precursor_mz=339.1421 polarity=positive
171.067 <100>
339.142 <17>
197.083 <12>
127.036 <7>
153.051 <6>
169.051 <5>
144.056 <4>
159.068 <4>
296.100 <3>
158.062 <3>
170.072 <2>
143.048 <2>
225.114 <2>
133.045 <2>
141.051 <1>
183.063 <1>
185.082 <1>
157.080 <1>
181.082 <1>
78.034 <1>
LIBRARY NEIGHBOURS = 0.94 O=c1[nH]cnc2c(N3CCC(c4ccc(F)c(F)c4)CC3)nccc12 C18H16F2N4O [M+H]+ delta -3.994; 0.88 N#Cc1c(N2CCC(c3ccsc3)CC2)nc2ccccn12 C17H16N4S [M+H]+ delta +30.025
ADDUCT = [M+H]+
FORMULA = C19H16F2N4
FRAGMENTS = 197.083 C11H9N4+, 171.067 C9H7N4+, 169.051 C9H5N4+, 153.051 C9H7F2+, 127.036 C7H5F2+
SMILES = N#Cc1c(N2CCC(c3ccc(F)c(F)c3)CC2)nc2ccccn12
INSTRUMENT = Bruker timsTOF Pro 2
COLLISION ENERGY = 40 eV
CCS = 184.7
